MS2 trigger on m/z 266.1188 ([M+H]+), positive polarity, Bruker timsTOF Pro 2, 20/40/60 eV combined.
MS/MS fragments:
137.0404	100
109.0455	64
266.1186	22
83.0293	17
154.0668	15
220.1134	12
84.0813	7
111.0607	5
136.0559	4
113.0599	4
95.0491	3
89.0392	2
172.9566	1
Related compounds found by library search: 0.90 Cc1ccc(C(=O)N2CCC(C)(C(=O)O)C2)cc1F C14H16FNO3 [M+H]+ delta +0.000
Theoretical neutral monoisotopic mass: 265.1114
Candidate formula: C14H16FNO3
SMILES: Cc1cc(C(=O)NC(C)(C(=O)O)C2CC2)ccc1F
